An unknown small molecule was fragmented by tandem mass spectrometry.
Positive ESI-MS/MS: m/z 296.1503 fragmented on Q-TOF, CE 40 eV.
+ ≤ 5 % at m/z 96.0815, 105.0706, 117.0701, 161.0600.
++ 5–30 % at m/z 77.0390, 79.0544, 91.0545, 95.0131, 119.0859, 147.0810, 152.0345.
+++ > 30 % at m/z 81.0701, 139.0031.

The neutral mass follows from [M+H]+ as 296.1503 - 1.0073 = 295.1430 Da.
19 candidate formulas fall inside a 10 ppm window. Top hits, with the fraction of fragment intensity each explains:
C15H21NO5 +3.6 ppm, 100%
C13H23F2NO2S +4.3 ppm, 74%
C10H22ClN5O3 +6.5 ppm, 63%
Best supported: C15H21NO5, mass error +3.6 ppm, RDBE 6.
Product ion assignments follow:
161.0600 C10H9O2+, loss of C5H13NO3
152.0345 C7H6NO3+, loss of C8H16O2
139.0031 C6H3O4+, loss of C9H19NO
96.0815 C6H10N+, loss of C9H12O5
95.0131 C5H3O2+, loss of C10H19NO3
91.0545 C7H7+, loss of C8H15NO5
81.0701 C6H9+, loss of C9H13NO5
79.0544 C6H7+, loss of C9H15NO5
77.0390 C6H5+, loss of C9H17NO5
Annotation: CCOC1CC(N(C)C(=O)c2ccc(C(=O)O)o2)C1(C)C, C15H21NO5
